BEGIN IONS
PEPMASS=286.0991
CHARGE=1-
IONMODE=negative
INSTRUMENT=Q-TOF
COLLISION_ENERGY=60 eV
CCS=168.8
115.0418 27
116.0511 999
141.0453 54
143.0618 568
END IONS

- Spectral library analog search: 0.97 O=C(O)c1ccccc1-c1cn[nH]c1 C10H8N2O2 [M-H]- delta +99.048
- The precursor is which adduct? [M-H]-
- Which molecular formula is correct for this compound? C18H13N3O
- What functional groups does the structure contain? amide; benzene ring; pyridine; indole
- What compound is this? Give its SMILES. O=C(Nc1cnc2ccccc2c1)c1cccc2[nH]ccc12
